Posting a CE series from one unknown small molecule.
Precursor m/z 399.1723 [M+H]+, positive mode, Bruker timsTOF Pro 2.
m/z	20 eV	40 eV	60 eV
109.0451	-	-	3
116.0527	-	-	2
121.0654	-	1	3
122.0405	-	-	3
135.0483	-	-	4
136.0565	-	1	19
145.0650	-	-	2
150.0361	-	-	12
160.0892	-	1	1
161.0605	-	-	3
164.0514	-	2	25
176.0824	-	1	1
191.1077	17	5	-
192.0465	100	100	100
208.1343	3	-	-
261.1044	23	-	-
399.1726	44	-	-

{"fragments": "261.1044 C14H14FN2O2+; 192.0465 C10H7FNO2+; 164.0514 C9H7FNO+; 150.0361 C8H5FNO+; 136.0565 C8H7FN+", "formula": "C22H23FN2O4", "smiles": "COc1ccc(OC)c(C2CCCN2C(=O)c2cc3c(cc2F)NC(=O)CC3)c1"}
